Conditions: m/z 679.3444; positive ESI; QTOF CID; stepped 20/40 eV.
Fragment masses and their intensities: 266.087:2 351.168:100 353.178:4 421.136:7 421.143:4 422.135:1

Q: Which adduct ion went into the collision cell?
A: [2M+Na]+
Q: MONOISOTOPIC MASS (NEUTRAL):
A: 328.1787
Q: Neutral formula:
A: C19H24N2O3
